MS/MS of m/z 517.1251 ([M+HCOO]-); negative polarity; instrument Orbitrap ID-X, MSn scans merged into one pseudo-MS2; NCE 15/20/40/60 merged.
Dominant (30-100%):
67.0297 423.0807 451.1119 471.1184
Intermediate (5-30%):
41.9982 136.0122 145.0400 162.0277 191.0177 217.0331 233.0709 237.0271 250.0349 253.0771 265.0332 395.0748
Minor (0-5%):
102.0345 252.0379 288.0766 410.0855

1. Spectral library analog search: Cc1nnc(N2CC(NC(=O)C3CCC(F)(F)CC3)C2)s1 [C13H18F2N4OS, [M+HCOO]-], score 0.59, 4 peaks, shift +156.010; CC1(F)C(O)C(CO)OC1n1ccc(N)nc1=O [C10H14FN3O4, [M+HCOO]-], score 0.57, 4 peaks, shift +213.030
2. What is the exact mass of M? 472.1271
3. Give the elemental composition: C22H16F4N6O2
4. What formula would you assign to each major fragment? 471.1184 C22H15F4N6O2-; 451.1119 C22H14F3N6O2-; 162.0277 C5H3F3N3-; 136.0122 C3HF3N3-; 41.9982 CNO-
5. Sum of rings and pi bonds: 16
6. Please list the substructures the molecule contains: amide; benzene ring; trifluoromethyl; aryl fluoride
7. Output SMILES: O=C(c1cc(Cc2n[nH]c(=O)c3ccccc23)ccc1F)N1CCn2nc(C(F)(F)F)nc2C1
8. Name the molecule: Fluzoparib
